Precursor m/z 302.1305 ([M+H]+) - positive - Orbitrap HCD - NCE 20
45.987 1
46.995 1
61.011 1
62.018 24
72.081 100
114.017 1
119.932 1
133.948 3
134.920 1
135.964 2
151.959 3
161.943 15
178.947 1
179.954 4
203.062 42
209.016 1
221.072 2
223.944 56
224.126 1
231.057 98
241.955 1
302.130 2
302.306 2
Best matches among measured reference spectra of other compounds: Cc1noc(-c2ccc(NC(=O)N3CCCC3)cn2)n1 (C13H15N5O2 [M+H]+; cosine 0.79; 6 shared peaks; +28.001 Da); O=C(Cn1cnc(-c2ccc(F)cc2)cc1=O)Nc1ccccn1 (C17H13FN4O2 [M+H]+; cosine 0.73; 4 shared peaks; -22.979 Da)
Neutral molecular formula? C16H16FN3O2
Please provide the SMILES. C(C(=O)N1CCCC1)n1nc(-c2ccccc2F)ccc1=O
